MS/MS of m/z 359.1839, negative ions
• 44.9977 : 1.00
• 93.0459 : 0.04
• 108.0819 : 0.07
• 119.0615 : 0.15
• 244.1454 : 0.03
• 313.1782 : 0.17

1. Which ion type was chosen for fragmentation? [M+HCOO]-
2. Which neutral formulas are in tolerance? C8H24ClFN10 (-0.3 ppm), C16H22N6O (+0.6 ppm), C16H30N2S2 (+2.1 ppm), C21H24F2 (+3.5 ppm), C15H26F4O2 (-3.8 ppm); 11 CHNOPSFCl formulas within 5 ppm
3. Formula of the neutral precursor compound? C16H22N6O
4. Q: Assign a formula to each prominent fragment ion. 313.1782 C16H21N6O-, 119.0615 C7H7N2-, 108.0819 C7H10N-
5. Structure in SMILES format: O=C(C1CCc2cn[nH]c2C1)N1CCCC(Cn2ccnn2)C1
6. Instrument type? Orbitrap ID-X, MSn scans merged into one pseudo-MS2
7. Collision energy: stepped or merged NCE 15/20/40/60
